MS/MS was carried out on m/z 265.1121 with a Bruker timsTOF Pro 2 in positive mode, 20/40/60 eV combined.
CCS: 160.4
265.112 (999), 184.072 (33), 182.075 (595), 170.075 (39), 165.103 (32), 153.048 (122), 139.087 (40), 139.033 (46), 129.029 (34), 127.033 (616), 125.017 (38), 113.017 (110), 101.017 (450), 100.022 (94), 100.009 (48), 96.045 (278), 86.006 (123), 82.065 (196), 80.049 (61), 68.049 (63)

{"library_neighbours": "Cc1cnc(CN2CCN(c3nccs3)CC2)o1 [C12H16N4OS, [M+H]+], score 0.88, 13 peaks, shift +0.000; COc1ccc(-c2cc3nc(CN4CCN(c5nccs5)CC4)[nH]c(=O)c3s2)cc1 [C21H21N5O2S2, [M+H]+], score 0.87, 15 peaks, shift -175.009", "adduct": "[M+H]+", "formula": "C12H16N4OS", "fragments": "182.075 C8H12N3S+; 153.048 C7H9N2S+; 127.033 C5H7N2S+; 113.017 C4H5N2S+; 101.017 C3H5N2S+; 96.045 C5H6NO+; 86.006 C3H4NS+; 82.065 C5H8N+", "smiles": "Cc1cc(CN2CCN(c3nccs3)CC2)on1", "name": "1-[(3-methyl-1,2-oxazol-5-yl)methyl]-4-(1,3-thiazol-2-yl)piperazine"}
